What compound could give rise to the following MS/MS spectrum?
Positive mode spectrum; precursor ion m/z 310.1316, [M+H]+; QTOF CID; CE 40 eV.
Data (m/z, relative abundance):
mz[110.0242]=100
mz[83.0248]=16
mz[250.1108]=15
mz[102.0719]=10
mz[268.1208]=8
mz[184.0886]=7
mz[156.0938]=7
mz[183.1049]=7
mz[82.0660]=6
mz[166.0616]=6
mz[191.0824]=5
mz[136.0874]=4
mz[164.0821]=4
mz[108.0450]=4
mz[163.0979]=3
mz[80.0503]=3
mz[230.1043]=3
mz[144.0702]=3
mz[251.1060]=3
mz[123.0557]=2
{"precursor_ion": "C13H17FN5O3+", "formula": "C13H16FN5O3", "smiles": "Cc1nnc(N2CC(F)CC2CNC(=O)c2ncoc2C)o1"}
